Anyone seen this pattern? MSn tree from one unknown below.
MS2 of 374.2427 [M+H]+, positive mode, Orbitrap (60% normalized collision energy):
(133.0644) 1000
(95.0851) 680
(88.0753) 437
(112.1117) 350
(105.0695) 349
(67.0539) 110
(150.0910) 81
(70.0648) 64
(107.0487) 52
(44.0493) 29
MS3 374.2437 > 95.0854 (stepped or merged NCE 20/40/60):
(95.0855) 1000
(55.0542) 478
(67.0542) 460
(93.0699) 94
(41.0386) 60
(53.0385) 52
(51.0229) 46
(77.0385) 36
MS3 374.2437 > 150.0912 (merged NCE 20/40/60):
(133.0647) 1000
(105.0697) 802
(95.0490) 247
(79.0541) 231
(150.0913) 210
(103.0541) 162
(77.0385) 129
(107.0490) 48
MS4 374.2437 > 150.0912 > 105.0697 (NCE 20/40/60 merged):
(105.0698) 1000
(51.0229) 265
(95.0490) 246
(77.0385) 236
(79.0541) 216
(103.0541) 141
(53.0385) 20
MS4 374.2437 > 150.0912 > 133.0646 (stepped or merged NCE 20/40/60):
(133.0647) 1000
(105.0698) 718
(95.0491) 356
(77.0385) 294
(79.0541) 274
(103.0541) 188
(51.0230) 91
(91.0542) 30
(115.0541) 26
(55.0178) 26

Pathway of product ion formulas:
C21H32N3O3+ -(C14H21N3O3)-> C7H11+
C21H32N3O3+ -(C12H20N2O2)-> C9H12NO+ -(CH3NO)-> C8H9+
C21H32N3O3+ -(C12H20N2O2)-> C9H12NO+ -(H3N)-> C9H9O+
Empirical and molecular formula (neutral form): C21H31N3O3
Structure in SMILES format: O=C(NCC1(N2CCOCC2)CCCCC1)NC1COc2ccccc2C1
